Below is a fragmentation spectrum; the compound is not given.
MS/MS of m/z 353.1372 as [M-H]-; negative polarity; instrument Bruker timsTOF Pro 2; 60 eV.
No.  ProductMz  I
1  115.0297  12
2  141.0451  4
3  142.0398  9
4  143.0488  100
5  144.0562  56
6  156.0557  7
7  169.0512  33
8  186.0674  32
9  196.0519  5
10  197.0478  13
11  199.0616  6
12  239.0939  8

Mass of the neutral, [M-H]- basis: 353.1372 + 1.0073 = 354.1445 Da
10 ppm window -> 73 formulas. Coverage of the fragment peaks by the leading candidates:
C17H18N6O3 +1.2 ppm, 100%
C14H19FN6O4 -2.0 ppm, 95%
C15H23N4O4P -3.4 ppm, 95%
C12H19ClN10O +3.7 ppm, 98%
C11H19N10O2P +4.2 ppm, 100%
Tied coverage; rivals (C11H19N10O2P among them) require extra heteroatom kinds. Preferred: C17H18N6O3, +1.2 ppm, RDBE 12.
Fragment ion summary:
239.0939 C13H11N4O-, loss of C4H6N2O2
199.0616 C10H7N4O-, loss of C7H10N2O2
197.0478 C10H5N4O-, loss of C7H12N2O2
196.0519 C11H6N3O-, loss of C6H11N3O2
186.0674 C10H8N3O-, loss of C7H9N3O2
169.0512 C9H5N4-, loss of C8H12N2O3
156.0557 C9H6N3-, loss of C8H11N3O3
144.0562 C8H6N3-, loss of C9H11N3O3
142.0398 C8H4N3-, loss of C9H13N3O3
The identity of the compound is Cc1noc(C2C(C)OCCN2C(=O)c2cccc(-c3ncn[nH]3)c2)n1, formula C17H18N6O3.
